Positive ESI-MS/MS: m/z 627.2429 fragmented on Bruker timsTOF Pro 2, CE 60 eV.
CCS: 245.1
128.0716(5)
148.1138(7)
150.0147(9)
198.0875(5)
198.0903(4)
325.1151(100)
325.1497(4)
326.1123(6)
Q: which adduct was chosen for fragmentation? [2M+Na]+. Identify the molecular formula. C16H18N2O4. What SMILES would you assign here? Cc1ccccc1CC(CNC(=O)c1ncoc1C)C(=O)O.
